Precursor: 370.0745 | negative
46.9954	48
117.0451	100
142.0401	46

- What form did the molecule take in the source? [M+Cl]-
- What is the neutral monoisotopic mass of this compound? 335.1052
- Composition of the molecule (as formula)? C14H17N5O3S
- Proposed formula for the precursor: C14H17ClN5O3S-
- Which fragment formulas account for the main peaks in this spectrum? 46.9954 CH3S-
- Determine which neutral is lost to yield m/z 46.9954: C13H14ClN5O3
- What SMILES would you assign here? COC(=O)C(CCSC)NC(=O)c1ccc(-n2cnnn2)cc1
- Instrument: Orbitrap ID-X
- Energy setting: 60% (normalized)
